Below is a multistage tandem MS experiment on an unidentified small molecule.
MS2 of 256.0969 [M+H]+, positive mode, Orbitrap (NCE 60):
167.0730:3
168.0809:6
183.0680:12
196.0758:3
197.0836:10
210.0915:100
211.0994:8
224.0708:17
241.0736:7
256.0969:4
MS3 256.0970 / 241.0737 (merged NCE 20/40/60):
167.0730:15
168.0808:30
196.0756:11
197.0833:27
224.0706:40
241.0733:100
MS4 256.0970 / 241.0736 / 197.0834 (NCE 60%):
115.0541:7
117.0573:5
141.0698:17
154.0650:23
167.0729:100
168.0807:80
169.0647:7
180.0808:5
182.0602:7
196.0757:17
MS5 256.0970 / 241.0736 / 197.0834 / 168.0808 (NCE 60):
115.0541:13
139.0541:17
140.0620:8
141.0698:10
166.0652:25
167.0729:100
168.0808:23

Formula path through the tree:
C15H14NO3+, minus CH3 gives C14H11NO3+, minus CO2 gives C13H11NO+, minus CHO gives C12H10N+
Question: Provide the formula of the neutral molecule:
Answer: C15H13NO3
Question: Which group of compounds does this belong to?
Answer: Organoheterocyclic compounds > Benzopyrans > 1-benzopyrans
Question: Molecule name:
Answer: pranoprofen
Question: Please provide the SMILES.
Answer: CC(C(=O)O)c1ccc2c(c1)Cc1cccnc1O2
